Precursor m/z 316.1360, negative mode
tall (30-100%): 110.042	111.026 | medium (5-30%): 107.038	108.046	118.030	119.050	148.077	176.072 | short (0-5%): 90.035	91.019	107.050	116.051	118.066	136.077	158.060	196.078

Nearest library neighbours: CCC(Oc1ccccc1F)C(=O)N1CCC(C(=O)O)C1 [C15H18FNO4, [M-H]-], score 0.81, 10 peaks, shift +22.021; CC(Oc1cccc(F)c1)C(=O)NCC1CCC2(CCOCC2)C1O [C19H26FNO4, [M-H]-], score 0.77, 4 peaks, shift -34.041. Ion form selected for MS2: [M-H]-. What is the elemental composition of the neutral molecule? C18H20FNO3. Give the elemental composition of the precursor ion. C18H19FNO3-. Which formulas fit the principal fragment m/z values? 176.072 C10H10NO2-; 111.026 C6H4FO-; 108.046 C6H6NO-. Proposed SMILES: CCC(Oc1ccccc1F)C(=O)NCCc1ccccc1O. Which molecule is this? 2-(2-fluorophenoxy)-N-[2-(2-hydroxyphenyl)ethyl]butanamide. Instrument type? Bruker timsTOF Pro 2. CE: 40 eV. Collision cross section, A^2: 173.9.
